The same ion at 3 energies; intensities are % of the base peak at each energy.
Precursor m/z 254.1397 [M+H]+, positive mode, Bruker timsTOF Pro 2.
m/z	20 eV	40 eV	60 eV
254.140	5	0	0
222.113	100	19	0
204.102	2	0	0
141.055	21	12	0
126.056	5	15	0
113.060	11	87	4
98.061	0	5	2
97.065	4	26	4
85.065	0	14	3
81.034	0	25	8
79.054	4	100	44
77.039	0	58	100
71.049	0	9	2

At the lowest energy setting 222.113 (C12H16NO3+) is the base peak; at the highest, 77.039 (C6H5+) is.
{"fragments": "222.113 C12H16NO3+; 141.055 C7H9O3+; 126.056 C6H8NO2+; 113.060 C6H9O2+; 97.065 C6H9O+; 85.065 C5H9O+; 81.034 C5H5O+; 79.054 C6H7+", "formula": "C13H19NO4", "smiles": "C1(C(=O)NC2CC3CCC2O3)CCC1C(=O)OC"}
